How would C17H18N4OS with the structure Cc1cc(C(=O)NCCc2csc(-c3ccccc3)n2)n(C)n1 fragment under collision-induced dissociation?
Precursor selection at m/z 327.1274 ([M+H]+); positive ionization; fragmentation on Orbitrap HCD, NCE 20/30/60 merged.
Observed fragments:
188.0529 999 C11H10NS+
123.0551 834 C6H7N2O+
327.1277 571 C17H19N4OS+
85.0104 350
54.0336 91 C3H4N+
231.0590 63 C12H11N2OS+
44.9792 59
104.0492 36
97.0759 36 C5H9N2+
176.0530 23 C10H10NS+
